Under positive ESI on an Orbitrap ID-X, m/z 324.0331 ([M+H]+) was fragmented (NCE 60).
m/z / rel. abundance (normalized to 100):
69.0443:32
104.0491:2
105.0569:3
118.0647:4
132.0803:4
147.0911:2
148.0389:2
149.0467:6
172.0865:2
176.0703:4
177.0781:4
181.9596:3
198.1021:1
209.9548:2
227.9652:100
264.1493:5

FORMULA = C13H14BrN3O2
GROUPS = carboxylic acid, aniline nitrogen, benzene ring, imidazole, aryl bromide
SMILES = O=C(O)c1cc(Br)cc(NCCCn2ccnc2)c1
